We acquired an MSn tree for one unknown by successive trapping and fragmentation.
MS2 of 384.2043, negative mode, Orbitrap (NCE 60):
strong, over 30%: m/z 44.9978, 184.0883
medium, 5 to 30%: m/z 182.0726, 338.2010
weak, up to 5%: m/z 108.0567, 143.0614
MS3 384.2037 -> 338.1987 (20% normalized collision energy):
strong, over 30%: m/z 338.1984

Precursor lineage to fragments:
C20H26N5O3- -(CH2O2)-> C19H24N5O-
Adduct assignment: [M+HCOO]-
Composition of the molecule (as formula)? C19H25N5O
Candidate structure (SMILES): Cc1ccc(Nc2cccc(C(=O)NCC3(C)CCNCC3)c2)nn1
